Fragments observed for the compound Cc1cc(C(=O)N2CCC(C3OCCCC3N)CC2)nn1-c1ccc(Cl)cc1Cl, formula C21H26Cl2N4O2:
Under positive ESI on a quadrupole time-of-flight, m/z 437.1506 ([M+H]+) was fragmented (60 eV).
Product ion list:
252.9936:999[C11H7Cl2N2O+] 218.0247:34 190.0299:268 189.0224:132 185.9878:26 183.9727:44 163.0188:51
Collision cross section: 209.0
